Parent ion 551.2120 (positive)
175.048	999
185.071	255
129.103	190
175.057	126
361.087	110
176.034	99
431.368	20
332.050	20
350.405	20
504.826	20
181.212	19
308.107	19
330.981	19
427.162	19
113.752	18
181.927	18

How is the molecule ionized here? [2M+Na]+. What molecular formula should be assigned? C13H16N2O4. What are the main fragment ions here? 185.071 C11H9N2O+, 176.034 C9H6NO3+, 175.048 C7H8N2NaO2+. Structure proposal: COc1ncccc1C(=O)NC(C)(C(=O)O)C1CC1. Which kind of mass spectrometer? Bruker timsTOF Pro 2. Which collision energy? 60 eV. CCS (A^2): 284.0.
